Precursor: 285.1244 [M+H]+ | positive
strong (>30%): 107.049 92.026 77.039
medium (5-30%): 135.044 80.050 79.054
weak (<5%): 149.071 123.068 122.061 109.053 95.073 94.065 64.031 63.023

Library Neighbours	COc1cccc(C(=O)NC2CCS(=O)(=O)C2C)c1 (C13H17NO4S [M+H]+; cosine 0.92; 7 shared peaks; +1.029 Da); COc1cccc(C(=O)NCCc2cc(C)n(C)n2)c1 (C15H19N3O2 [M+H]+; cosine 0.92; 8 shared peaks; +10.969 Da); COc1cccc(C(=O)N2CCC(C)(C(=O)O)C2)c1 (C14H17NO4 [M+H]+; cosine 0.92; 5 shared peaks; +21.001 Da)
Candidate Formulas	C16H16N2O3 (+3.6 ppm), C11H25ClN2S2 (+8.3 ppm), C11H14F2N6O (-9.1 ppm); 32 CHNOPSFCl formulas within 10 ppm
Formula	C16H16N2O3
Precursor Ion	C16H17N2O3+
Smiles	c1(C(=O)N2CCOc3ncc(C)cc32)cccc(OC)c1
Instrument	Bruker timsTOF Pro 2
Collision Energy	60 eV
Ccs	167.4
